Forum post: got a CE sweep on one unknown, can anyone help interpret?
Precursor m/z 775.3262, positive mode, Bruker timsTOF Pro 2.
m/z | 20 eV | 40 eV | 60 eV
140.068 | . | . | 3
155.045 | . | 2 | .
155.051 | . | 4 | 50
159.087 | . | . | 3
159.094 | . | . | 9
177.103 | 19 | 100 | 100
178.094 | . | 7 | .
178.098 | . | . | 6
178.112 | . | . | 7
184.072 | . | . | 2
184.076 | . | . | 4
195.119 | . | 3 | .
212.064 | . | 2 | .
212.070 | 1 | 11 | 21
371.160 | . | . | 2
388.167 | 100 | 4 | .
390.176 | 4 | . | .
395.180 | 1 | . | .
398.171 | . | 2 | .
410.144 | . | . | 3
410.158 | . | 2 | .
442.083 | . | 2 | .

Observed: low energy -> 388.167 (C23H22N3O3+) base peak; high energy -> 177.103 (C10H13N2O+) base peak.
ADDUCT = [2M+H]+
FRAGMENTS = 388.167 C23H22N3O3+; 212.070 C13H10NO2+; 177.103 C10H13N2O+; 155.051 C11H7O+
FORMULA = C23H21N3O3
SMILES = O=C(CNC(=O)c1ccc2ccccc2c1)Nc1ccccc1N1CCCC1=O
